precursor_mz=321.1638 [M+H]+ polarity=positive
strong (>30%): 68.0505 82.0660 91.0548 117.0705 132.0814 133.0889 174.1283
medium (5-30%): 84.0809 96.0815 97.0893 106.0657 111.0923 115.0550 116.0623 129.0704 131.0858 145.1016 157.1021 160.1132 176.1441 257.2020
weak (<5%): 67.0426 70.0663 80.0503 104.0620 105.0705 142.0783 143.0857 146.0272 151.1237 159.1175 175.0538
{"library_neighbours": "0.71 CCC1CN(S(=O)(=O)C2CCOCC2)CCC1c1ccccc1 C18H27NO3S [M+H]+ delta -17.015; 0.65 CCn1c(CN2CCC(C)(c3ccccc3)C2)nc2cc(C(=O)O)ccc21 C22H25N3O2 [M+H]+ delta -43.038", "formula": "C17H24N2O2S", "groups": "nitrile, sulfonamide, benzene ring, piperidine", "smiles": "c1ccccc1C1CCN(S(=O)(=O)CCCCC#N)CC1C", "name": "5-[(3-methyl-4-phenylpiperidin-1-yl)sulfonyl]pentanenitrile", "instrument": "Bruker timsTOF Pro 2", "collision_energy": "40 eV", "ccs": "173.1"}
